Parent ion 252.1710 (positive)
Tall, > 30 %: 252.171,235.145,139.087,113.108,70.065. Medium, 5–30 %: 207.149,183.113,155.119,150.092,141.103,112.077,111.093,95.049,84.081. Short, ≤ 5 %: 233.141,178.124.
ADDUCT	[M+H]+
FORMULA	C13H21N3O2
PRECURSOR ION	C13H22N3O2+
FRAGMENTS	235.145 C13H19N2O2+, 139.087 C7H11N2O+, 70.065 C4H8N+
SMILES	NC1(CC(=O)N2CCN(C3CC3)C(=O)C2)CCC1
INSTRUMENT	Bruker timsTOF Pro 2
COLLISION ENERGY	stepped 20/40/60 eV
CCS	164.6
